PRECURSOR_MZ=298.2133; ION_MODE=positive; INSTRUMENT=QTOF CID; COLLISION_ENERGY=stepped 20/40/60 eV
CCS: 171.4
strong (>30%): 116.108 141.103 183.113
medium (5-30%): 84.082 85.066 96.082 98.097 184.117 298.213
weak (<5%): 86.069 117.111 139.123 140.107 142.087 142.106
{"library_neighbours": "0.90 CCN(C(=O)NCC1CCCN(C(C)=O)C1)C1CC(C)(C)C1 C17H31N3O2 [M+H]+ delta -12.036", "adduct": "[M+H]+", "candidate_formulas": "C12H28FN3O4 (-1.2 ppm), C15H27N3O3 (+2.6 ppm), C15H27F4N (-6.5 ppm); 11 CHNOPSFCl formulas within 10 ppm", "formula": "C15H27N3O3", "diagnostic_ions": "84.082 = tetrahydropyridinium (piperidine type)", "rdbe": "4", "groups": "amide; methoxy; urea; piperidine", "smiles": "C1(OC)CC(N(C)C(=O)NCC2CCCN(C(C)=O)C2)C1"}
